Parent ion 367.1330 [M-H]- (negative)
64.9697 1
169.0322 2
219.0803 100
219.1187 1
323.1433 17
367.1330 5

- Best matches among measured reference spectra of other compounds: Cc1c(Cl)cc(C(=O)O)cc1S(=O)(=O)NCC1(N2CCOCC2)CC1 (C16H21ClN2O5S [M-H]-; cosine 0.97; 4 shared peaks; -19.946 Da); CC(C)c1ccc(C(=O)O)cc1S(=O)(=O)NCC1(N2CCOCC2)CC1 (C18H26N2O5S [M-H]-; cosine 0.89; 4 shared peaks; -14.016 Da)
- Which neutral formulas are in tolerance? C17H24N2O5S (-0.9 ppm), C20H20F4O2 (+0.9 ppm), C20H29ClS2 (+1.0 ppm), C18H17FN6O2 (+1.6 ppm), C10H21F5N6OS (-4.1 ppm); 49 CHNOPSFCl formulas within 5 ppm
- Top-ranked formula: C17H24N2O5S
- Which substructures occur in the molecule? carboxylic acid; tertiary amine; sulfonamide; benzene ring; piperidine; morpholine
- Identify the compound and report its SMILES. Cc1cc(S(=O)(=O)N2CCC3OCCN(C)C3C2)cc(C(=O)O)c1C
- Proposed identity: 2,3-dimethyl-5-({4-methyl-octahydro-2H-pyrido[4,3-b][1,4]oxazin-6-yl}sulfonyl)benzoic acid
- Instrument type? Orbitrap ID-X
- Collision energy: 30% (normalized)
